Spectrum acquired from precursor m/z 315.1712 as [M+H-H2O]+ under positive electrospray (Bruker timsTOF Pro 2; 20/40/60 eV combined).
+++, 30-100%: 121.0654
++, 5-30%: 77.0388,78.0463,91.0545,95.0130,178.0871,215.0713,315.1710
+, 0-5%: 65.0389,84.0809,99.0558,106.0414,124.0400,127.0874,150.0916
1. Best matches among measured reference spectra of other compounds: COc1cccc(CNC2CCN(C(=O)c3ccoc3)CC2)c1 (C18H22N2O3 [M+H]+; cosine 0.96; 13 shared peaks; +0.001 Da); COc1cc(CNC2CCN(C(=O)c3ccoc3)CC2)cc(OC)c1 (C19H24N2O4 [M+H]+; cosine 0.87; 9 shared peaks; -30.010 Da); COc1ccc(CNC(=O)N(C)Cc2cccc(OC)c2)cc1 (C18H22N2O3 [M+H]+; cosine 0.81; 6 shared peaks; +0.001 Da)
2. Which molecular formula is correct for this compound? C18H24N2O4
3. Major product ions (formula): 178.0871 C10H12NO2+, 127.0874 C6H11N2O+, 121.0654 C8H9O+, 106.0414 C7H6O+, 95.0130 C5H3O2+, 91.0545 C7H7+, 78.0463 C6H6+, 77.0388 C6H5+
4. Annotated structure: O=C(C1COCCO1)N1CCN(Cc2ccc3c(c2)CCO3)CC1
